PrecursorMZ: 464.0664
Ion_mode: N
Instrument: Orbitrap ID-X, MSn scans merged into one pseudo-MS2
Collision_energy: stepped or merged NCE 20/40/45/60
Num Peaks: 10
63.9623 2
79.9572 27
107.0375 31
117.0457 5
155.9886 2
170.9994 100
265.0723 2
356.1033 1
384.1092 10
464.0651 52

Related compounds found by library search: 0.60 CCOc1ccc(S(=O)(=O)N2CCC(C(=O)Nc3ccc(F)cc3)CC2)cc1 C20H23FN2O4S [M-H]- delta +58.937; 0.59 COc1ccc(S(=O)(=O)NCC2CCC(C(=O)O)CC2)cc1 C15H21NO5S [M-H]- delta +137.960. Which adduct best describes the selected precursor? [M-H]-. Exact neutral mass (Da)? 465.0743. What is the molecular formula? C21H15N5O6S. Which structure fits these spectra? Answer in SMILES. c1(-n2[nH]c(-c3ccc([N+](=O)[O-])cc3)c(N=Nc3ccc(S(=O)(=O)O)cc3)c2=O)ccccc1. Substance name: PHPS1.
